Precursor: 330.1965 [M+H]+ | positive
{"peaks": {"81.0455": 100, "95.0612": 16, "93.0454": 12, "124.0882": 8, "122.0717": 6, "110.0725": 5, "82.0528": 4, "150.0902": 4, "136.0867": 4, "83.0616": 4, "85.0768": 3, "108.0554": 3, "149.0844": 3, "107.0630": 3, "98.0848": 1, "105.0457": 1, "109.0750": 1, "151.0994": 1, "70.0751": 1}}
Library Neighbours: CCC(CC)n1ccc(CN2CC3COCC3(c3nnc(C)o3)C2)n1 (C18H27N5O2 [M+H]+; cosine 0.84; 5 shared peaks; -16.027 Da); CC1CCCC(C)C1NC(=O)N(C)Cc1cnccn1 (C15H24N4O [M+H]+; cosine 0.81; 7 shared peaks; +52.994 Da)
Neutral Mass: 329.1885
Candidate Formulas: C14H27N5O2S (+2.1 ppm), C11H25F2N5O4 (+5.4 ppm), C10H27N5O7 (-5.5 ppm), C17H29FNO2P (-8.4 ppm); 24 CHNOPSFCl formulas within 10 ppm
Formula: C14H27N5O2S
Fragments: 124.0882 C6H10N3+, 122.0717 C6H8N3+, 95.0612 C5H7N2+, 93.0454 C5H5N2+, 81.0455 C4H5N2+
Smiles: CCCN(CCC)S(=O)(=O)N1CCN(Cc2ccn[nH]2)CC1
Instrument: Bruker timsTOF Pro 2
Collision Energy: 60 eV
Ccs: 179.1
